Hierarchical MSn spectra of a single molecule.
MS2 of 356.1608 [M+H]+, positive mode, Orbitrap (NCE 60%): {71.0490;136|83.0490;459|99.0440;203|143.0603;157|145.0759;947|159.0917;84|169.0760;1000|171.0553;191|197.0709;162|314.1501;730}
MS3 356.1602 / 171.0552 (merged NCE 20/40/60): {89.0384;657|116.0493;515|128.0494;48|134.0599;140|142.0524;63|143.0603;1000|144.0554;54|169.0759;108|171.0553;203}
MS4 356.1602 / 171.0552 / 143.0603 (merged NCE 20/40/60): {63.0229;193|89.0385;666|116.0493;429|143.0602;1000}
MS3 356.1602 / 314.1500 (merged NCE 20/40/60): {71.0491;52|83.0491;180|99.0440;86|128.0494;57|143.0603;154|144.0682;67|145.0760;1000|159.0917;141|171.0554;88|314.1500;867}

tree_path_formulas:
C19H22N3O4+, minus C9H15NO3 gives C10H7N2O+, minus CO gives C9H7N2+
C19H22N3O4+, minus C2H2O gives C17H20N3O3+
Question: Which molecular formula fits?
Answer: C19H21N3O4
Question: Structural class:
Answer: Organoheterocyclic compounds > Quinolines and derivatives
Question: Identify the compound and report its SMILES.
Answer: CC(=O)Nc1cccc2c(C(=O)N3CCC4(CC3)OCCO4)ccnc12
Question: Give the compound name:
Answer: N-(4-{1,4-DIOXA-8-AZASPIRO[4.5]DECANE-8-CARBONYL}QUINOLIN-8-YL)ACETAMIDE
